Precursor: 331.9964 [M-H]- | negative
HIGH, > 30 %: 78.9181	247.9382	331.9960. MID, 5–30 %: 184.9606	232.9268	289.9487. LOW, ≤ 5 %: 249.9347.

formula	C12H16BrNO3S
fragments	247.9382 C7H7BrNO2S-; 232.9268 C7H6BrO2S-; 78.9181 Br-
diagnostic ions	78.9181 = bromide
smiles	OCC(CC=C)NS(=O)(=O)c1cc(C)cc(Br)c1
instrument	Bruker timsTOF Pro 2
collision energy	20/40/60 eV combined
ccs	176.0
